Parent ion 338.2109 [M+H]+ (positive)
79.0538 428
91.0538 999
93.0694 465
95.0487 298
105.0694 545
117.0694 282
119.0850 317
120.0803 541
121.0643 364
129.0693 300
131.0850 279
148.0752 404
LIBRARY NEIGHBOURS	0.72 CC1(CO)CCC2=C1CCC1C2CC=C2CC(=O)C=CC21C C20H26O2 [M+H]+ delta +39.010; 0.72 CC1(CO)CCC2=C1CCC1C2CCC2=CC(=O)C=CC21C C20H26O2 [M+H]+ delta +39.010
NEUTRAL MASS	337.2042
FORMULA	C22H27NO2
FRAGMENTS	148.0752 C9H10NO+; 121.0643 C8H9O+; 120.0803 C8H10N+; 119.0850 C9H11+; 105.0694 C8H9+; 93.0694 C7H9+; 91.0538 C7H7+; 79.0538 C6H7+
RDBE	10
CLASS	Estrane steroids
NAME	Danatrol
SMILES	C#CC1(O)CCC2C3CCC4=Cc5oncc5CC4(C)C3CCC21C
INSTRUMENT	Orbitrap ID-X
COLLISION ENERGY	60% (normalized)
